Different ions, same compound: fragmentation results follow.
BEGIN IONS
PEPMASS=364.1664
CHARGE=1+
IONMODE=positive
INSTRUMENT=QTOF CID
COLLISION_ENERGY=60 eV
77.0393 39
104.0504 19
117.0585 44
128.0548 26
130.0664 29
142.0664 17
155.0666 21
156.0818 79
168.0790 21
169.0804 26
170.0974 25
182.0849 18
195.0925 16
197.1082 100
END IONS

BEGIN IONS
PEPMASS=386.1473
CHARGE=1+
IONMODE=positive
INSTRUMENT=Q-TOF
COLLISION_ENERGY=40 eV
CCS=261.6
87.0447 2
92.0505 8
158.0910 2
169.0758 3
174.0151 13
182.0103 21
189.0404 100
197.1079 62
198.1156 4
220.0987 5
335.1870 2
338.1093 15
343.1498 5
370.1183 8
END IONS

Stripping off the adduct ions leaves 363.1591 from 364.1664 as [M+H]+; 363.1581 from 386.1473 as [M+Na]+.
Q: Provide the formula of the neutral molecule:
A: C21H21N3O3
Q: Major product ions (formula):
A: from the [M+H]+ precursor, 197.1082 C13H13N2+, 195.0925 C13H11N2+, 182.0849 C12H10N2+, 104.0504 C7H6N+, 77.0393 C6H5+
Q: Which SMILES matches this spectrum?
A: COc1cccc(C(N)=O)c1OCc1nn(-c2ccccc2)c2c1CCC2
